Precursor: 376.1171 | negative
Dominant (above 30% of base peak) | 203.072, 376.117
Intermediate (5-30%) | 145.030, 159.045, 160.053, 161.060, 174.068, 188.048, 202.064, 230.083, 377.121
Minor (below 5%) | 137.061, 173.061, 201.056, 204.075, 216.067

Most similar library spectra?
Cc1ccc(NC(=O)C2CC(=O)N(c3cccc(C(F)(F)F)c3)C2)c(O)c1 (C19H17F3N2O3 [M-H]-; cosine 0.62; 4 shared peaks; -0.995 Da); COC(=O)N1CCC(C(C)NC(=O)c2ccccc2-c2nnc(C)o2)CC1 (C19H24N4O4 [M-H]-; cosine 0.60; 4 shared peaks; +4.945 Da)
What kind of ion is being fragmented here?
[M-H]-
Formula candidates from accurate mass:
C14H24Cl2F3N3O (-1.3 ppm), C20H18F3NO3 (+1.3 ppm), C12H17F2N7O5 (-4.1 ppm), C11H20FN9OS2 (+7.3 ppm), C10H22F3N7OS2 (-9.4 ppm); 106 CHNOPSFCl formulas within 10 ppm
Which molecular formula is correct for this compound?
C20H18F3NO3
Candidate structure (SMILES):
CCc1cc2c(CN(C)Cc3cc(F)c(F)c(F)c3)cc(=O)oc2cc1O
Instrument:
Bruker timsTOF Pro 2
Collision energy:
20/40/60 eV combined
CCS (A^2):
188.6
